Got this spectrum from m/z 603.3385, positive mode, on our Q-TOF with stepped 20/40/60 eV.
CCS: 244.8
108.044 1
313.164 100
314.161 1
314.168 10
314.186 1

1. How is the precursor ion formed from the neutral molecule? [2M+Na]+
2. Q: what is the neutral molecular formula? C15H22N4O2
3. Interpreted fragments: 313.164 C15H22N4NaO2+
4. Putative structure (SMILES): Cn1cccc1C(=O)NC(C)(C)c1noc(C(C)(C)C)n1
5. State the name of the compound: N-[2-(5-tert-butyl-1,2,4-oxadiazol-3-yl)propan-2-yl]-1-methyl-1H-pyrrole-2-carboxamide
